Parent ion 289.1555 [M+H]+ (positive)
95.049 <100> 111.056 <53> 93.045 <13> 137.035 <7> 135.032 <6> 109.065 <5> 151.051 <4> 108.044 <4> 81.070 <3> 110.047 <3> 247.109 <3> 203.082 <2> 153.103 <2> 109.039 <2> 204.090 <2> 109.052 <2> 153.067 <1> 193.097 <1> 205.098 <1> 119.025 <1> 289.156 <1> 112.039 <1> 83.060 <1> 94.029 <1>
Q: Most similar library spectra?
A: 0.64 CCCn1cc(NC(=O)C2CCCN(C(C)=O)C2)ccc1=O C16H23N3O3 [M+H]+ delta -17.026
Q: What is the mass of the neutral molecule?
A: 288.1474
Q: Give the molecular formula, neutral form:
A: C16H20N2O3
Q: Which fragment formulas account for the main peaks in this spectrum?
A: 151.051 C7H7N2O2+, 137.035 C6H5N2O2+, 135.032 C7H5NO2+, 111.056 C5H7N2O+, 109.065 C7H9O+, 108.044 C6H6NO+, 95.049 C6H7O+, 93.045 C5H5N2+
Q: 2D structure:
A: CCCn1cc(NC(=O)CCc2ccc(C)o2)ccc1=O
Q: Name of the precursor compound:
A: 3-(5-methylfuran-2-yl)-N-(6-oxo-1-propyl-1,6-dihydropyridin-3-yl)propanamide
Q: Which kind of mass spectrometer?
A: Bruker timsTOF Pro 2
Q: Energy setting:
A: 40 eV
Q: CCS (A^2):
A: 170.9
